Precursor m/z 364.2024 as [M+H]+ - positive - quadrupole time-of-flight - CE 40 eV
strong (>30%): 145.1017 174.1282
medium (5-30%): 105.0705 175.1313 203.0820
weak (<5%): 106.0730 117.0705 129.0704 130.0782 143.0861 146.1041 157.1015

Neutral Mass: 363.1947
Precursor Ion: C22H26N3O2+
Fragments: 174.1282 C12H16N+, 145.1017 C11H13+, 105.0705 C8H9+
Formula: C22H25N3O2
Rdbe: 12
Groups: carboxylic acid; tertiary amine; benzene ring; pyrrolidine; imidazole
Smiles: CCn1c(CN2CCC(c3ccccc3C)C2)nc2cc(C(=O)O)ccc21
